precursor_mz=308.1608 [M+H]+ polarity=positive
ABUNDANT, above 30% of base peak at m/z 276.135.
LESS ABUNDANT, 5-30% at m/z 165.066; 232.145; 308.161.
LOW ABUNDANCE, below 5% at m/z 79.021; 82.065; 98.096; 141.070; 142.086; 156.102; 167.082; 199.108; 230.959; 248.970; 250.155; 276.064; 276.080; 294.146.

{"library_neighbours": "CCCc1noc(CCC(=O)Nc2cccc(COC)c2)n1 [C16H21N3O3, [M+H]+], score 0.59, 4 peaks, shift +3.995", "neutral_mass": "307.1532", "formula": "C15H21N3O4", "smiles": "C1CN(C(=O)OC)CCC1CNC(=O)c1cc(C2CC2)on1", "instrument": "Orbitrap ID-X", "collision_energy": "15% (normalized)"}
